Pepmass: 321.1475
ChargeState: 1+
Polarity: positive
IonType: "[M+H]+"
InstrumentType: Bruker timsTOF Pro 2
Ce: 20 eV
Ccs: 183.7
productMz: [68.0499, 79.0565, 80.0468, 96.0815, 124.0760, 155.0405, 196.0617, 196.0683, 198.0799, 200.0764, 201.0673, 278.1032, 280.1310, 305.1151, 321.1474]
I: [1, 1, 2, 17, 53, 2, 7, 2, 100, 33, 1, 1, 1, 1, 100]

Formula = C16H21ClN4O
Smiles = O=C(C1CC2CNCC21)N1CCN(c2ncccc2Cl)CC1
